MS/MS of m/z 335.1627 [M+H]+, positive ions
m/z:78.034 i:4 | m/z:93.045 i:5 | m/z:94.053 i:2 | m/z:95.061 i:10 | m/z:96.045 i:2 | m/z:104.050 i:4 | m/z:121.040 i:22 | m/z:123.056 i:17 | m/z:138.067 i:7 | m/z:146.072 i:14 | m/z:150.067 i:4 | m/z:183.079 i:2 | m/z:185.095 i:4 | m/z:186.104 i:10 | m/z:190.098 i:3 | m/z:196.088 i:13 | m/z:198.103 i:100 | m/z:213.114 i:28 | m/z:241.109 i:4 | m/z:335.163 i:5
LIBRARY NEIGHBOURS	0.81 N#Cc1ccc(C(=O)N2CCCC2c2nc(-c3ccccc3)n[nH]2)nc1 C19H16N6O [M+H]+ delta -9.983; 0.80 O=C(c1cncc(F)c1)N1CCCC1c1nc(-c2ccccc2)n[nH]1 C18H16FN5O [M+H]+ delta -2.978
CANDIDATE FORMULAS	C17H22F4O2 (-0.5 ppm), C16H27ClO5 (+2.2 ppm), C18H18N6O (+3.6 ppm); 46 CHNOPSFCl formulas within 10 ppm
FORMULA	C18H18N6O
FRAGMENTS	213.114 C12H13N4+; 198.103 C12H12N3+; 196.088 C12H10N3+; 186.104 C11H12N3+; 146.072 C8H8N3+; 123.056 C6H7N2O+; 121.040 C6H5N2O+; 95.061 C5H7N2+
GROUPS	amide; benzene ring; pyrrolidine
SMILES	c1(-c2ccccc2)n[nH]c(C2CCCN2C(=O)c2ccnnc2C)n1
INSTRUMENT	Bruker timsTOF Pro 2
COLLISION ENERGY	40 eV
CCS	176.2
